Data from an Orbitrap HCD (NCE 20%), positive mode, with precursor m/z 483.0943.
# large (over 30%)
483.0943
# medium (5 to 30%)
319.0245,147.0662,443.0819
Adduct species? [M+H]+. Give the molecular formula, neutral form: C23H14ClF3N6O. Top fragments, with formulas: 443.0819 C23H13ClFN6O+, 319.0245 C16H7ClF3N2+, 147.0662 C7H7N4+. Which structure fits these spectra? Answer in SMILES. [O-][n+]1cccc(-c2nc3c(Cl)cccc3cc2C(Nc2ncnc3cccnc23)C(F)(F)F)c1. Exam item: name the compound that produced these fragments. Seletalisib.
